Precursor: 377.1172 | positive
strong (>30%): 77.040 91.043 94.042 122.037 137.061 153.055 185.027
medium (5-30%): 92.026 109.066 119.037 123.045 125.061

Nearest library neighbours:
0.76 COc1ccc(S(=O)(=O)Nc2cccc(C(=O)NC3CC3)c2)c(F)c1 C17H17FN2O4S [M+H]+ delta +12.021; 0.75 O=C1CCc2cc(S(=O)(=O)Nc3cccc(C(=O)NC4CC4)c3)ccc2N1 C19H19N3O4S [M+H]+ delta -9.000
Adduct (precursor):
[M+H]+
Candidate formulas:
C18H20N2O5S (+1.7 ppm), C16H17FN6O2S (-4.9 ppm), C14H11F3N10 (-5.6 ppm), C11H20F3N4O5P (-6.4 ppm), C18H21ClN4OS (-6.7 ppm); 137 CHNOPSFCl formulas within 10 ppm
What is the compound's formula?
C18H20N2O5S
Which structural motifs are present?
amide, methoxy, aniline nitrogen, sulfonamide, benzene ring
Structure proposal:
COc1ccc(S(=O)(=O)Nc2cccc(C(=O)NC3CC3)c2)cc1OC
Instrument:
Bruker timsTOF Pro 2
Which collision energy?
60 eV
CCS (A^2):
201.6
